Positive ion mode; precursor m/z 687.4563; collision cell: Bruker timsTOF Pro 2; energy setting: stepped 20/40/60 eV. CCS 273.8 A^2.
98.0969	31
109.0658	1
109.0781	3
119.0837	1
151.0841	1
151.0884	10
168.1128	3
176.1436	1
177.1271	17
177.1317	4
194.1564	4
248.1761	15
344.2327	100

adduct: [2M+H]+
formula: C20H29N3O2
fragments: 344.2327 C20H30N3O2+, 177.1271 C12H17O+, 98.0969 C6H12N+
smiles: Cn1cc(CCC(=O)N2CCC(C)CC2c2ccc(CC)o2)c(C)n1
